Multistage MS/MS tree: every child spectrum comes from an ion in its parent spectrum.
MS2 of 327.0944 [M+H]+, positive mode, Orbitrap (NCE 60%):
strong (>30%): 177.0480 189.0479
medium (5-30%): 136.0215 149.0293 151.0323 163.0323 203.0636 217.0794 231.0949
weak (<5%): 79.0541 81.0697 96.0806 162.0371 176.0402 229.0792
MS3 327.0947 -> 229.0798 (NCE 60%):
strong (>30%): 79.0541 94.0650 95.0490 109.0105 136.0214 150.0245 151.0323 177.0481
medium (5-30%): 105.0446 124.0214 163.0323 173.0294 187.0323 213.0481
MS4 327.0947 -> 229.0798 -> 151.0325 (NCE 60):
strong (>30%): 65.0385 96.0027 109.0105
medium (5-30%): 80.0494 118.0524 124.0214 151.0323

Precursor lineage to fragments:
C13H19N4O2S2+ -(H6N2O2S)-> C13H13N2S+ -(C6H6)-> C7H7N2S+
Molecular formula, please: C13H18N4O2S2. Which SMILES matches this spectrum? NS(=O)(=O)NCC1CCCN(c2nc3ccccc3s2)C1.
